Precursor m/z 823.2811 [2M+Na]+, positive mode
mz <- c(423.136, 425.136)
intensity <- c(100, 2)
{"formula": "C21H24N2O4S", "instrument": "Bruker timsTOF Pro 2", "collision_energy": "40 eV", "ccs": "278.1"}
